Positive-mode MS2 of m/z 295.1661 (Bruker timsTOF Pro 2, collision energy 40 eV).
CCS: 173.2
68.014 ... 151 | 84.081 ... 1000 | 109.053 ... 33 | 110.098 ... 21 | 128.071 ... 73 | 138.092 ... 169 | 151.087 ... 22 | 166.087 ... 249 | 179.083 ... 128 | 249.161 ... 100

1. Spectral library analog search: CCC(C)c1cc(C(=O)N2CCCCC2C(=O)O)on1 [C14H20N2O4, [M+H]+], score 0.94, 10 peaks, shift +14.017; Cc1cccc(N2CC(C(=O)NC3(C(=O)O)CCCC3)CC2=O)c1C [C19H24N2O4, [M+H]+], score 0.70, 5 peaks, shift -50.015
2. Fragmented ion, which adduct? [M+H]+
3. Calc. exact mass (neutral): 294.1580
4. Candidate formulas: C8H19F5N6 (-1.1 ppm), C15H22N2O4 (+2.9 ppm), C13H19FN6O (-5.5 ppm), C14H25F2O2P (+9.5 ppm); 22 CHNOPSFCl formulas within 10 ppm
5. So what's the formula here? C15H22N2O4
6. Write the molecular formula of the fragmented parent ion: C15H23N2O4+
7. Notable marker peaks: 84.081 = tetrahydropyridinium (piperidine type)
8. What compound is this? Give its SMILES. CCC(CC)c1cc(C(=O)N2CCCCC2C(=O)O)on1
